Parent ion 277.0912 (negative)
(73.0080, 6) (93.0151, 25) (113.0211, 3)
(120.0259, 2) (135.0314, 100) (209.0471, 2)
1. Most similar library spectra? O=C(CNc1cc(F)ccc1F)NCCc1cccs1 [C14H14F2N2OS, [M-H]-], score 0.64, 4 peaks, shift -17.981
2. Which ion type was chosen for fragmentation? [M-H]-
3. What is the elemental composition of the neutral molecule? C13H12F2N4O
4. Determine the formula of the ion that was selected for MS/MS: C13H11F2N4O-
5. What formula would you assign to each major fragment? 135.0314 C5H3N4O-, 93.0151 C6H2F-, 73.0080 C6H-
6. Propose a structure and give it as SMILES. O=C(Nc1n[nH]c(C2CCC2)n1)c1cc(F)ccc1F
7. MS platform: Bruker timsTOF Pro 2
8. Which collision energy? 60 eV
9. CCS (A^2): 164.6
